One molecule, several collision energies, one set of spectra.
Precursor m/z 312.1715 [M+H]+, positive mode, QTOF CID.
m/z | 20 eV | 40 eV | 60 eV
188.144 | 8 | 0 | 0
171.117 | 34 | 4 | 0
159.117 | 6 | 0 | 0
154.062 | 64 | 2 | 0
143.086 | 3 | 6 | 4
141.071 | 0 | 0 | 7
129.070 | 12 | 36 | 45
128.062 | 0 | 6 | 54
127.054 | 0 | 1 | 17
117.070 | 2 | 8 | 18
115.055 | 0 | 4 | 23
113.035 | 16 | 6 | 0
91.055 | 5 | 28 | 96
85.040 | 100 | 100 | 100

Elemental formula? C18H21N3O2
Common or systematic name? N-(3-methyl-1,2-oxazol-4-yl)-1-phenyl-2-azaspiro[3.4]octane-2-carboxamide
Tentative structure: Cc1nocc1NC(=O)N1CC2(CCCC2)C1c1ccccc1
